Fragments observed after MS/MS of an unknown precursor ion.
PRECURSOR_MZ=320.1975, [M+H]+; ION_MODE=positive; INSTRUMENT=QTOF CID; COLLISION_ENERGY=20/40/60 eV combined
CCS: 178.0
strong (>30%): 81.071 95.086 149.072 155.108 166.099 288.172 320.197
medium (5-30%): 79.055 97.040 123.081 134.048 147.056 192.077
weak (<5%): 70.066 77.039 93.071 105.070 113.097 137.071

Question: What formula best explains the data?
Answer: C17H25N3O3
Question: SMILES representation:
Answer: COC1CCCC(CC(=O)N2CCCC2c2ccc(O)nn2)C1
